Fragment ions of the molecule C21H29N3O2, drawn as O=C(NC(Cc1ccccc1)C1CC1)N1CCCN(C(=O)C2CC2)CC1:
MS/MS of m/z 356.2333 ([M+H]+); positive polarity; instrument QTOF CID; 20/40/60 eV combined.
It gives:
High [above 30% of base peak]: 91.055 [C7H7+] 101.108 [C5H13N2+] 127.087 [C6H11N2O+] 169.134 [C9H17N2O+] 195.114 [C10H15N2O2+] 212.140 [C10H18N3O2+]. Mid [5-30%]: 126.093 [C7H12NO+] 145.102 [C11H13+] 356.234 [C21H30N3O2+]. Low [below 5%]: 84.081 [C5H10N+] 105.071 [C8H9+] 115.056 [C9H7+] 117.070 [C9H9+].
Collision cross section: 180.8
